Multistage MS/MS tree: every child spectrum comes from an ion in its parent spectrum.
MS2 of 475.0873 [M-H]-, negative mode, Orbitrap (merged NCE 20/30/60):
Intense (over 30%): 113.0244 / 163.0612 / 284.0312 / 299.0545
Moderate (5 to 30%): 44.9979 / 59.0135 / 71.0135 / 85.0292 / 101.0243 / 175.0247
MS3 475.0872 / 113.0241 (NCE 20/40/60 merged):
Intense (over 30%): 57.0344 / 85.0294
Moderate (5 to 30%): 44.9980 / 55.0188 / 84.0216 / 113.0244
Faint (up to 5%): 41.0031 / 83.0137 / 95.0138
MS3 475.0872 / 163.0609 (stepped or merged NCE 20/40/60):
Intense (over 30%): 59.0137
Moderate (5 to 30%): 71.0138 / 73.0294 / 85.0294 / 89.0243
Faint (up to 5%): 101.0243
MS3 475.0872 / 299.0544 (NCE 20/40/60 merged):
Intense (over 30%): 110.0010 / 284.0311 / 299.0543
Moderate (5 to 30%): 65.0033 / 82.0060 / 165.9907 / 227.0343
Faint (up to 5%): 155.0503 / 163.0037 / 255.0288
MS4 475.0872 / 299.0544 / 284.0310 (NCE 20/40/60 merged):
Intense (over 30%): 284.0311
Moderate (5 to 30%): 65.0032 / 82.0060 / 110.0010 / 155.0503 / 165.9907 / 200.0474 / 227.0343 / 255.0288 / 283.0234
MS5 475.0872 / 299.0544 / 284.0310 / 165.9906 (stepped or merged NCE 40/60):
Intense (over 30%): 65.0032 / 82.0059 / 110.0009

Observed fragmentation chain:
C22H19O12-, minus C17H14O9 gives C5H5O3-
C22H19O12-, minus C16H8O7 gives C6H11O5-
C22H19O12-, minus C6H8O6 gives C16H11O6-, minus CH3 gives C15H8O6-
Question: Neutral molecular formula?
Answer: C22H20O12
Question: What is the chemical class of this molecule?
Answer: Phenylpropanoids and polyketides > Flavonoids > Flavonoid glycosides
Question: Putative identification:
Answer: 6-O-Methylscutellarin
Question: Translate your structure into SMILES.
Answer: COc1c(OC2OC(C(=O)O)C(O)C(O)C2O)cc2oc(-c3ccc(O)cc3)cc(=O)c2c1O
